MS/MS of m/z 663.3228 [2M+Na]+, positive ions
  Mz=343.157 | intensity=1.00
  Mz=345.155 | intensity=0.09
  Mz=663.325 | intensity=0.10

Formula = C16H24N4OS
Instrument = Bruker timsTOF Pro 2
Collision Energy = 20 eV
Ccs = 271.9
